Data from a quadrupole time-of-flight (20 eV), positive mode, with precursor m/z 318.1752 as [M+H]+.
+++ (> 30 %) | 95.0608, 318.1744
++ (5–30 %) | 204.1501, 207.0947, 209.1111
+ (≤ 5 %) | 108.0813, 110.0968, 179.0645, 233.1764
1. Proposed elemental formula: C16H23N5S
2. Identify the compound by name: N-[(1-methyl-1H-pyrazol-4-yl)methyl]-N-[(1,3-thiazol-2-yl)methyl]-6-azaspiro[2.5]octan-1-amine
3. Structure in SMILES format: Cn1cc(CN(Cc2nccs2)C2CC23CCNCC3)cn1
